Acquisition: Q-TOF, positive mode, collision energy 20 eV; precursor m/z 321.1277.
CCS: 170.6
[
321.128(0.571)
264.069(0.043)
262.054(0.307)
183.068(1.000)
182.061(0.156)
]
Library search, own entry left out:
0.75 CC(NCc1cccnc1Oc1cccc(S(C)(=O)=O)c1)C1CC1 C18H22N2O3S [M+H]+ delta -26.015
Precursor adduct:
[M+H]+
Give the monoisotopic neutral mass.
320.1195
Which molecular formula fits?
C16H20N2O3S
Major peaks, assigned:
262.054 C13H12NO3S+; 183.068 C12H9NO+; 182.061 C12H8NO+
Annotated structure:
O=S(C)(=O)c1cccc(Oc2ncccc2CNC(C)C)c1
State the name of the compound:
{[2-(3-methanesulfonylphenoxy)pyridin-3-yl]methyl}(propan-2-yl)amine
